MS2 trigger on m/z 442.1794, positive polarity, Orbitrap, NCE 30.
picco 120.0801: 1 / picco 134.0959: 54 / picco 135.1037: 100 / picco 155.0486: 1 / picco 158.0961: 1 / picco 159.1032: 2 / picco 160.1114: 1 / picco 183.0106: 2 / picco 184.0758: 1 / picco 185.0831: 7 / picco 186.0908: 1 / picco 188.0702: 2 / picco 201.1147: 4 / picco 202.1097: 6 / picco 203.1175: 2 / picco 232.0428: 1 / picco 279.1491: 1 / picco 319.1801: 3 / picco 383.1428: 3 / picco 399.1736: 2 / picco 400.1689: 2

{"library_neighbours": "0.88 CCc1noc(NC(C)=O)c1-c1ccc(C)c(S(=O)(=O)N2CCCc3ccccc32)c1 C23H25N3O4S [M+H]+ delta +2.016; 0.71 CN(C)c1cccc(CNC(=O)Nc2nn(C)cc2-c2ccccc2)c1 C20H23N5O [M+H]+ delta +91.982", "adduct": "[M+H]+", "formula": "C23H27N3O4S", "smiles": "CCc1noc(NC(C)=O)c1-c1ccc(C)c(S(=O)(=O)Nc2c(C)cc(C)cc2C)c1", "name": "N-(3-ETHYL-4-{4-METHYL-3-[(2,4,6-TRIMETHYLPHENYL)SULFAMOYL]PHENYL}-1,2-OXAZOL-5-YL)ACETAMIDE"}
